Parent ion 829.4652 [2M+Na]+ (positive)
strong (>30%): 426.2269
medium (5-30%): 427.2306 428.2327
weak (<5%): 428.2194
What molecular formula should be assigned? C24H29N5O
MS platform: Bruker timsTOF Pro 2
Energy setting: stepped 20/40/60 eV
Collision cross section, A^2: 277.7
